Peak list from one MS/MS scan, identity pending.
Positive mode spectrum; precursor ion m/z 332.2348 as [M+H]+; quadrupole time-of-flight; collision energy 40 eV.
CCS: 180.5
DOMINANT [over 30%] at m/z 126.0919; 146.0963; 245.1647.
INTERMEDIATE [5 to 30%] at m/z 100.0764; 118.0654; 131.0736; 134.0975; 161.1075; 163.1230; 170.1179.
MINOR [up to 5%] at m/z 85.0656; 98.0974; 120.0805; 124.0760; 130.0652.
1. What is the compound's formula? C19H29N3O2
2. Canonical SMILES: O=C(CCCCN1CCOCC1)N1CCN(C)c2ccccc2C1
3. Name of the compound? 1-(1-methyl-2,3,4,5-tetrahydro-1H-1,4-benzodiazepin-4-yl)-5-(morpholin-4-yl)pentan-1-one
